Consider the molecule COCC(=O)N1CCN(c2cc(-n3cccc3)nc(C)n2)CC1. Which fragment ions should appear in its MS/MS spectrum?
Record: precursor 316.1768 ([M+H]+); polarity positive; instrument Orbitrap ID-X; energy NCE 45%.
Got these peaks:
45.0334 → 28 C2H5O+
116.0703 → 41 C5H10NO2+
142.0860 → 26 C7H12NO2+
201.1133 → 100 C11H13N4+
213.1134 → 32 C12H13N4+
227.1290 → 26 C13H15N4+
256.1554 → 24 C14H18N5+
316.1765 → 43 C16H22N5O2+
